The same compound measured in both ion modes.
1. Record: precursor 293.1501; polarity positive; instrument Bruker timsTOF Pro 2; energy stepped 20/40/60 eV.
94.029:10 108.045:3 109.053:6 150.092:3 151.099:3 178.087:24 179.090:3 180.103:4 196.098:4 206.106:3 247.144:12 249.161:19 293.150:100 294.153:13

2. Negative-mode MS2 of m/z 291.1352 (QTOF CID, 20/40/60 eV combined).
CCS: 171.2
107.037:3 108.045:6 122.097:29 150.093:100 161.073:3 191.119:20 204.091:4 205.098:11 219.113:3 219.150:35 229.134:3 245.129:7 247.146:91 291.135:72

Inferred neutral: 292.1428 from 293.1501 as [M+H]+; 292.1425 from 291.1352 as [M-H]-
Candidate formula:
C15H20N2O4
Fragment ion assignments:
from the [M+H]+ precursor, 249.161 C14H21N2O2+; 247.144 C14H19N2O2+; 178.087 C10H12NO2+; 109.053 C6H7NO+; 94.029 C5H4NO+
Molecular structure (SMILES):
CC(C)Cc1cc(C(=O)N2CCCC2C(=O)O)cc(O)n1
